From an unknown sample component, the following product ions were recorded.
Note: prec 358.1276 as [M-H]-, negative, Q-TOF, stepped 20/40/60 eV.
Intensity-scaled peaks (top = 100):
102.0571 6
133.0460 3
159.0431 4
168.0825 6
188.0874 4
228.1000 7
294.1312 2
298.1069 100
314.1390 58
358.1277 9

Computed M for [M-H]-: 358.1276 + 1.0073 = 359.1349
Accurate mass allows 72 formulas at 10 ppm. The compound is C17H20F3NO4 (+1.2 ppm, 7 rings plus double bonds).
Observed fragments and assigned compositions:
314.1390 C16H19F3NO2-, loss of carbon dioxide (CO2)
298.1069 C15H15F3NO2-, loss of C2H4O2
228.1000 C12H13F3N-, loss of C5H6O4
188.0874 C12H11FN-, loss of C5H8F2O4
159.0431 C8H6F3-, loss of C9H13NO4
102.0571 C4H8NO2-, loss of C13H11F3O2
The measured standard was 2-methoxy-2-methyl-2-({2-[2-(trifluoromethyl)phenyl]cyclopentyl}carbamoyl)acetic acid (C17H20F3NO4), SMILES COC(C)(C(=O)O)C(=O)NC1CCCC1c1ccccc1C(F)(F)F.
